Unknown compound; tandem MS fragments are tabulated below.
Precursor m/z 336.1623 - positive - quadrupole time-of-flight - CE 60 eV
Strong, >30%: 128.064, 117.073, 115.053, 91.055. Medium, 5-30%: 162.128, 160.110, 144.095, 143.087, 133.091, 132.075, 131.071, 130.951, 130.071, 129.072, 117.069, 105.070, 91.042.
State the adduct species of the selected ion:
[M+H]+
Which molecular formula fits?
C18H25NO3S
Connectivity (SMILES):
Cc1ccccc1C1(CNC(=O)CS(=O)(=O)C2CCCC2)CC1
Proposed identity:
2-(cyclopentanesulfonyl)-N-{[1-(2-methylphenyl)cyclopropyl]methyl}acetamide
